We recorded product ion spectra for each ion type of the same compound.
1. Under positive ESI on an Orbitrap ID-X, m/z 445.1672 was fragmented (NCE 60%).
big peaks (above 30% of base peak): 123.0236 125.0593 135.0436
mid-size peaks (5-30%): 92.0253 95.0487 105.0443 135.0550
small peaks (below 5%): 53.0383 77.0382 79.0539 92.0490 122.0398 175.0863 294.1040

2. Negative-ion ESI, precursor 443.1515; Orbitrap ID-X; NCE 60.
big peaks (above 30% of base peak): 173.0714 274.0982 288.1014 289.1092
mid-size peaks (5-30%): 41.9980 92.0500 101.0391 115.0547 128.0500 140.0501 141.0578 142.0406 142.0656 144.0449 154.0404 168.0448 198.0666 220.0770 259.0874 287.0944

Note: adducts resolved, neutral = 444.1599 from 445.1672 as [M+H]+; 444.1588 from 443.1515 as [M-H]-.
- State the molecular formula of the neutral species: C25H21FN4O3
- Annotate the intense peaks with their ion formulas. from the [M-H]- precursor, 289.1092 C17H13N4O-; 274.0982 C17H12N3O-; 173.0714 C10H9N2O-; 101.0391 C8H5-; 92.0500 C6H6N-
- Which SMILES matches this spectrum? COc1cccc(C(=O)NN=C(c2ccccc2F)c2c(C)[nH]n(-c3ccccc3)c2=O)c1
